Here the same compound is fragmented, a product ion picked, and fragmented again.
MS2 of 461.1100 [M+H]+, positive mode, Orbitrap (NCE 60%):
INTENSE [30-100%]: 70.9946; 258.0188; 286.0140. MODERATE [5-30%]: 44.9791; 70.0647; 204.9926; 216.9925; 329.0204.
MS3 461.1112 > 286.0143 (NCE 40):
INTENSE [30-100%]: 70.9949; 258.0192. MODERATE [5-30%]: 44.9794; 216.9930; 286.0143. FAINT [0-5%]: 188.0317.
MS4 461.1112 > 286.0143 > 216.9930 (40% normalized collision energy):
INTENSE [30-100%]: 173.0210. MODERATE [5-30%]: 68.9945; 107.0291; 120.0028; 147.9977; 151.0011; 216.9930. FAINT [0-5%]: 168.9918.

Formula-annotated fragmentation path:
C18H20F3N4O5S+ -(C6H13N3O3)-> C12H7F3NO2S+
FORMULA	C18H19F3N4O5S
SMILES	Cc1nc(-c2ccc(OC(F)(F)F)cc2)sc1C(=O)NC(CCCNC(N)=O)C(=O)O
